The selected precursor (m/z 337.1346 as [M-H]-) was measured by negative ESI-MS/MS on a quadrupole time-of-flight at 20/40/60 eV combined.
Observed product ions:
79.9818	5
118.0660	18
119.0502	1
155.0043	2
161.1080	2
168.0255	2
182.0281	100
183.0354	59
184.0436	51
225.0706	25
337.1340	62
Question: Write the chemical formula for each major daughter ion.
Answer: 225.0706 C10H13N2O2S-; 184.0436 C8H10NO2S-; 182.0281 C8H8NO2S-; 79.9818 H2NO2S-
Question: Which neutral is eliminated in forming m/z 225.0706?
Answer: C5H8N2O
Question: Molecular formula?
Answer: C15H22N4O3S
Question: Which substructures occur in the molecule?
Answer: tertiary amine, sulfonamide, benzene ring
Question: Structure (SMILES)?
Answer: CCCc1noc(CN(C)C(C)c2cccc(S(N)(=O)=O)c2)n1
